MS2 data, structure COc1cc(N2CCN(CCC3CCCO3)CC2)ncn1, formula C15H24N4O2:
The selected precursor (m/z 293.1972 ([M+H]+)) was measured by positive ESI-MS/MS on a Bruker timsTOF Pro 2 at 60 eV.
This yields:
68.013 5 C3H2NO+
70.029 8 C3H4NO+
79.054 8 C6H7+
81.070 9 C6H9+
94.029 7 C5H4NO+
96.045 11 C5H6NO+
109.077 28 C6H9N2+
111.056 100 C5H7N2O+
137.072 19 C7H9N2O+
138.070 4
152.082 18 C7H10N3O+
178.098 10 C9H12N3O+
